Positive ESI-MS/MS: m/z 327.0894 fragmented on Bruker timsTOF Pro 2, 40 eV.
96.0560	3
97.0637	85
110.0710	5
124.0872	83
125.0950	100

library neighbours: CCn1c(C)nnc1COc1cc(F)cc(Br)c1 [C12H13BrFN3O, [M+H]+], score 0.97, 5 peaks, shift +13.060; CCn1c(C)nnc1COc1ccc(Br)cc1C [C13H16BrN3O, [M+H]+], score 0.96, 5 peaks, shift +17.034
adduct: [M+H]+
neutral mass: 326.0813
candidate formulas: C18H15ClN2O2 (-0.3 ppm), C14H13F3N4S (+2.5 ppm), C7H17ClF2N4O6 (+5.1 ppm), C24H10N2 (-7.0 ppm), C11H9F3N8O (-9.3 ppm); 80 CHNOPSFCl formulas within 10 ppm
formula: C14H13F3N4S
name: 4-{[(4-ethyl-5-methyl-4H-1,2,4-triazol-3-yl)methyl]sulfanyl}-2-(trifluoromethyl)benzonitrile
smiles: CCn1c(C)nnc1CSc1ccc(C#N)c(C(F)(F)F)c1
